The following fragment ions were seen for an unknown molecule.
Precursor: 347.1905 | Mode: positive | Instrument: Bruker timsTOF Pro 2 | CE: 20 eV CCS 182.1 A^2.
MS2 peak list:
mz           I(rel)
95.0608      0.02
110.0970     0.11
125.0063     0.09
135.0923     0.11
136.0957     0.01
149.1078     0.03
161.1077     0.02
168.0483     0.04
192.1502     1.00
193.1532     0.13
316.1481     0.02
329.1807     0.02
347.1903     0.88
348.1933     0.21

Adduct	[M+H]+
Formula	C18H26N4OS
Groups	amide; tertiary amine; piperidine; thiophene; pyrazole
Smiles	Cc1ccsc1C(=O)N(C)CC1CCCN(C)C1c1cnn(C)c1
